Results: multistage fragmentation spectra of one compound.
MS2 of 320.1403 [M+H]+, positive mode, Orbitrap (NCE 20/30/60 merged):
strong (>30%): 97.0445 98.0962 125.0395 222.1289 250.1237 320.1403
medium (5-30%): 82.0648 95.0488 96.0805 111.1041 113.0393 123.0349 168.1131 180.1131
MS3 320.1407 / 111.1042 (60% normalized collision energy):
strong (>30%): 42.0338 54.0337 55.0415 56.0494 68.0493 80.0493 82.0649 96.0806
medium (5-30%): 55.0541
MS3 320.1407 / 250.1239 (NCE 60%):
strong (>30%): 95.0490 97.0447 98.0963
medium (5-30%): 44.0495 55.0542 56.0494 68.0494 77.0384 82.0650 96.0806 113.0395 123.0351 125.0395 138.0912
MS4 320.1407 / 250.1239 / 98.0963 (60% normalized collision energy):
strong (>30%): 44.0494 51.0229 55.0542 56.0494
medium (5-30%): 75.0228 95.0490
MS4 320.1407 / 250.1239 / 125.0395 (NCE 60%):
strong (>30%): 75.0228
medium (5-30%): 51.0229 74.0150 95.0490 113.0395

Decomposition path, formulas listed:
C16H19FN3O3+, minus C9H6FN2O3 gives C7H13N+
C16H19FN3O3+, minus C2H2N2O gives C14H17FNO2+, minus C8H5FO2 gives C6H12N+
C16H19FN3O3+, minus C2H2N2O gives C14H17FNO2+, minus C7H11NO gives C7H6FO+
1. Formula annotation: C16H18FN3O3
2. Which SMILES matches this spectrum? O=C(COc1ccccc1F)N1CCCCCC1c1ncon1
